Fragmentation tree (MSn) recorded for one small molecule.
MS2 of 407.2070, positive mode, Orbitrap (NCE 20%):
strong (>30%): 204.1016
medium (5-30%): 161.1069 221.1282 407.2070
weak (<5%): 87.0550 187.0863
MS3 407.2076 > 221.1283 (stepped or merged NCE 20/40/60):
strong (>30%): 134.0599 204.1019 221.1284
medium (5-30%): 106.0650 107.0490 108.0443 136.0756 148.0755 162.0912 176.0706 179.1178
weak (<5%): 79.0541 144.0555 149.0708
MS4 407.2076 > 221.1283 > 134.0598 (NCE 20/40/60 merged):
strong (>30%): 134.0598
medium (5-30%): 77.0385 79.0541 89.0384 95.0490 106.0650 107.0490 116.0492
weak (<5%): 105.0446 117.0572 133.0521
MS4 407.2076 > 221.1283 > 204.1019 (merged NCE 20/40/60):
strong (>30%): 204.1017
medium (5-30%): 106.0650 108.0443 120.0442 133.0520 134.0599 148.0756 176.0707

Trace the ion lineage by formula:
C23H27N4O3+ -(C11H10N2O)-> C12H17N2O2+ -(C4H9NO)-> C8H8NO+
C23H27N4O3+ -(C11H10N2O)-> C12H17N2O2+ -(H3N)-> C12H14NO2+
1. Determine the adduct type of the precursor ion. [M+H]+
2. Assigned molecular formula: C23H26N4O3
3. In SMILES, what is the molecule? C1(NC(=O)NCCn2ccc3ccccc32)CC(=O)N(c2ccc(OCC)cc2)C1
